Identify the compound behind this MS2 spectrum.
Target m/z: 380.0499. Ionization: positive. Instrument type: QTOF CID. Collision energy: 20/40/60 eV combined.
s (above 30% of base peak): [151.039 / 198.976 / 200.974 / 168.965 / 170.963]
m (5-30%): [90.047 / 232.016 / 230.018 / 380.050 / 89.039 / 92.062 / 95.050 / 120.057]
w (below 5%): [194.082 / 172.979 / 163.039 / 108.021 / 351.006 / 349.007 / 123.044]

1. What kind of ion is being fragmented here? [M+H]+
2. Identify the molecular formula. C17H18BrNO4
3. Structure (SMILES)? COc1ccc(C(=O)N(C)Cc2cc(Br)ccc2OC)c(O)c1
